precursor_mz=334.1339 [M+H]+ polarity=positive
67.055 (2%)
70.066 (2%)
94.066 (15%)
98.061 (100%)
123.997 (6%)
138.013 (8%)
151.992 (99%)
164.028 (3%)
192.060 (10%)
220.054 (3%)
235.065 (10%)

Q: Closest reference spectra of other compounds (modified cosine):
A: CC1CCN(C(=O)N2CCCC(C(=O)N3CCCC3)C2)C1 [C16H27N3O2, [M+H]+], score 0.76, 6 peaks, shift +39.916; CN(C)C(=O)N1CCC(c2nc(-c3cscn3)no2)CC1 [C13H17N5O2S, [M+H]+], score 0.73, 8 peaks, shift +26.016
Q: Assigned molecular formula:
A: C15H19N5O2S
Q: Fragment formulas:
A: 151.992 C5H2N3OS+; 98.061 C5H8NO+; 94.066 C6H8N+
Q: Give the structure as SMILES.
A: C1CCCN1C(=O)N1CCCC(c2nc(-c3cscn3)no2)C1
Q: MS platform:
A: Bruker timsTOF Pro 2
Q: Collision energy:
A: 40 eV
Q: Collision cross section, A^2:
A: 175.3
